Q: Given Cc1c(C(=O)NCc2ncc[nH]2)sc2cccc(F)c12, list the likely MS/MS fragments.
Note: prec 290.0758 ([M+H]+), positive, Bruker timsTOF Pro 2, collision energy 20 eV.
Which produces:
+++, 30-100%: 193.0123 [C10H6FOS+] / 290.0762 [C14H13FN3OS+] | ++, 5-30%: 81.0452 [C4H5N2+] / 210.0389 [C10H9FNOS+]
